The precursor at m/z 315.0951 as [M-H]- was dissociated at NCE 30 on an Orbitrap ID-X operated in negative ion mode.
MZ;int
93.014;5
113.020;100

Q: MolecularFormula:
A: C17H14F2N2O2
Q: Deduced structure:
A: c12ccc(NC(=O)c3c(F)cccc3F)cc1N(C(C)=O)CC2
